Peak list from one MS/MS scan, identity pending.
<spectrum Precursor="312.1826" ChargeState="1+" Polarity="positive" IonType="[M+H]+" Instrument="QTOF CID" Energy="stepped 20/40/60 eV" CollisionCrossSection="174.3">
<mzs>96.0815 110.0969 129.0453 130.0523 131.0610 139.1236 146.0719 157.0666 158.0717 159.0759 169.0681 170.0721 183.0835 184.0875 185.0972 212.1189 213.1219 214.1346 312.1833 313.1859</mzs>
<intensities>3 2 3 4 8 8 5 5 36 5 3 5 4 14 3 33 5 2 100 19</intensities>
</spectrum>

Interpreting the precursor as [M+H]+ gives M = 312.1826 - 1.0073, i.e. 311.1753 Da.
Considering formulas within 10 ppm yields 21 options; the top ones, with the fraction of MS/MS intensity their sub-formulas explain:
C14H22FN5O2 -1.4 ppm, 22%
C17H21N5O +2.3 ppm, 73%
C9H25N7O3S +4.4 ppm, 62%
C12H21F4N5 +6.5 ppm, 29%
Looks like C17H21N5O is the answer: fragments fit, +2.3 ppm, RDBE 10.
Proposed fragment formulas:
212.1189 C13H14N3+, loss of C4H8N2O
184.0875 C11H10N3+, loss of C6H12N2O
170.0721 C10H8N3+, loss of C7H14N2O
158.0717 C9H8N3+, loss of C8H14N2O
146.0719 C8H8N3+, loss of C9H14N2O
139.1236 C8H15N2+, loss of C9H7N3O
131.0610 C8H7N2+, loss of C9H15N3O
Match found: C17H21N5O / c12cnccc1nccc2N1CCCC(N2CCNCC2=O)C1
Stereochemistry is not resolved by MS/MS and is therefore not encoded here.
